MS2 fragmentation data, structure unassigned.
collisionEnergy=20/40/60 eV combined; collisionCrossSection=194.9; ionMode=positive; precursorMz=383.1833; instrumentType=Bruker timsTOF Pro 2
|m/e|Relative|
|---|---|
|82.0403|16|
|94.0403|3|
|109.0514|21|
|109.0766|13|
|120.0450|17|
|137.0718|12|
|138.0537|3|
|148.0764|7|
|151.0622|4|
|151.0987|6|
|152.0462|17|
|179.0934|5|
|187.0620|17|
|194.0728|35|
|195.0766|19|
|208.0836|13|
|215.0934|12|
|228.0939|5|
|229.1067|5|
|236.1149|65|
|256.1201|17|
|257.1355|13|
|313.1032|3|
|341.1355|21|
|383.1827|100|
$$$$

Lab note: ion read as [M+H]+, so M = 383.1833 - 1.0073 = 382.1760 Da.
82 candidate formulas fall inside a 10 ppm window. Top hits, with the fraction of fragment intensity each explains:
C19H22N6O3 +1.8 ppm, 100%
C17H27N4O4P -2.5 ppm, 89%
C13H23N10O2P +4.5 ppm, 90%
best_formula=C19H22N6O3 ppm_error=+1.8 rdbe=12
Fragment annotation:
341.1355 C16H17N6O3+, loss of propene (C3H6)
313.1032 C14H13N6O3+, loss of C5H10
Verdict: CCCn1c2c(=O)n(C)c(=O)n(C)c2n2c(-c3ccc(OCC)cc3)nnc12 (formula C19H22N6O3).
